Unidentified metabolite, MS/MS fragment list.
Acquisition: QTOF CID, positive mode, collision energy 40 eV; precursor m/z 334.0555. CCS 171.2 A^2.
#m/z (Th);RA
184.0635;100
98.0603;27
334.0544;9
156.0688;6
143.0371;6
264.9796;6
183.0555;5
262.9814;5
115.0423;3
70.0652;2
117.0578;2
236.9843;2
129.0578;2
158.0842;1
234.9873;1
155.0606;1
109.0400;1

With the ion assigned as [M+H]+, the free molecule has mass 334.0555 - 1.0073 = 333.0482.
Elemental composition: C15H16BrN3O, +1.6 ppm, RDBE 9.
Key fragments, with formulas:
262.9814 C11H8BrN2O+, loss of pyrrolidine (C4H9N)
184.0635 C11H8N2O+, loss of C4H9BrN
183.0555 C11H7N2O+, loss of C4H10BrN
156.0688 C10H8N2+, loss of C5H9BrNO
98.0603 C5H8NO+, loss of C10H9BrN2
Fragment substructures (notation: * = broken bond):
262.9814 *C(=O)c1cc(C)n(-c2ccc(Br)cc2)n1
184.0635 *C(=O)c1cc(C)n(-c2ccc(*)cc2)n1
183.0555 *C(=O)c1cc(C)n(-c2ccc(*)cc2)n1
156.0688 *c1ccc(-n2nc(*)cc2C)cc1
Solution: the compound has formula C15H16BrN3O and SMILES n1c(C(=O)N2CCCC2)cc(C)n1-c1ccc(Br)cc1.
